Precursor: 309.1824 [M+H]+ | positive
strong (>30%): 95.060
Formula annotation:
C17H20N6
Rings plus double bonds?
11
Any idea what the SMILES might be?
Cn1cc(CN2CCC3CN(c4ccc(C#N)cn4)CC32)cn1
Compound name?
6-{1-[(1-methyl-1H-pyrazol-4-yl)methyl]-octahydropyrrolo[2,3-c]pyrrol-5-yl}pyridine-3-carbonitrile
MS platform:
Orbitrap ID-X
Which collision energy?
NCE 30%
